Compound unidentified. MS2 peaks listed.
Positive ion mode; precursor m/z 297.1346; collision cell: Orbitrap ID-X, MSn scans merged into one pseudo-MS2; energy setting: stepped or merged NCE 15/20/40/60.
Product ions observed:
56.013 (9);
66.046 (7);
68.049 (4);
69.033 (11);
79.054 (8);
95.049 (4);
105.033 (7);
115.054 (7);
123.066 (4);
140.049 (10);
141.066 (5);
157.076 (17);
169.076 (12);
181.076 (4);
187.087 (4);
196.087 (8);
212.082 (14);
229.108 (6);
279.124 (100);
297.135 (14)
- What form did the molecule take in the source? [M+H]+
- Empirical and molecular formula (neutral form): C16H16N4O2
- Suggested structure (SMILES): OC(c1ccccc1)c1cnn(Cc2noc(C3CC3)n2)c1
